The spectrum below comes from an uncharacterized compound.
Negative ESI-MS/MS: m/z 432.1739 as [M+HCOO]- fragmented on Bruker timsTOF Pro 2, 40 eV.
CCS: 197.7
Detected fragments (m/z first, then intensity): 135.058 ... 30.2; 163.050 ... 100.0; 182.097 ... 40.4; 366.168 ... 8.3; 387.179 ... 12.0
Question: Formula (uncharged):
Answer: C18H24F3N3O3
Question: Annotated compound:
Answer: N-[(6-methoxypyridin-2-yl)methyl]-5-(trifluoromethyl)-9-oxa-2-azaspiro[5.5]undecane-2-carboxamide
Question: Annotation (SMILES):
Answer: COc1cccc(CNC(=O)N2CCC(C(F)(F)F)C3(CCOCC3)C2)n1
